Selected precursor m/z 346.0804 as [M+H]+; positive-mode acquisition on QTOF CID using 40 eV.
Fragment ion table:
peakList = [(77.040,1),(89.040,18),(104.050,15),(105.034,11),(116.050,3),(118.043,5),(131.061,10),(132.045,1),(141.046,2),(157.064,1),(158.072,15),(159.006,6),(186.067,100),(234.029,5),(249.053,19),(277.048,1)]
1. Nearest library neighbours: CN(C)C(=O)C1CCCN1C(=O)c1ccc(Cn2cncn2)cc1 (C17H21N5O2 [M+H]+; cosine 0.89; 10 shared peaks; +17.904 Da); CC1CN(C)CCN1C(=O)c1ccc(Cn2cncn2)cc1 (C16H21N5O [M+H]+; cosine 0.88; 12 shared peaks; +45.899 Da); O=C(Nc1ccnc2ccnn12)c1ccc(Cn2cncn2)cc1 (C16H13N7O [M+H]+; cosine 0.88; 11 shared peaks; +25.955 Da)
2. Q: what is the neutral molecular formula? C15H15N5OS2
3. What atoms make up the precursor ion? C15H16N5OS2+
4. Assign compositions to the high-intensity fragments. 249.053 C12H13N2S2+, 186.067 C10H8N3O+, 158.072 C9H8N3+, 104.050 C7H6N+, 89.040 C7H5+
5. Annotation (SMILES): CSc1sc(NC(=O)c2ccc(Cn3cncn3)cc2)nc1C
6. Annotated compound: N-[4-methyl-5-(methylsulfanyl)-1,3-thiazol-2-yl]-4-[(1H-1,2,4-triazol-1-yl)methyl]benzamide
